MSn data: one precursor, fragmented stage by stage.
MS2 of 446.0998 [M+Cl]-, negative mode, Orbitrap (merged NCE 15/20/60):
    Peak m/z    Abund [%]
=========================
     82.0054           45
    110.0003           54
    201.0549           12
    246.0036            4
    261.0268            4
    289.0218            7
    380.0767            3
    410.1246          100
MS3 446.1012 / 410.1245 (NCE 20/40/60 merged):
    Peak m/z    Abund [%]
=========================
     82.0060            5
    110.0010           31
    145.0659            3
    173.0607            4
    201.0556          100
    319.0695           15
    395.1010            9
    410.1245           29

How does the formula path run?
C22H21ClNO7-, minus ClH gives C22H20NO7-
{"formula": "C22H21NO7", "smiles": "COc1cc(NC(=O)c2cc(=O)c(OCc3ccccc3)co2)cc(OC)c1OC"}
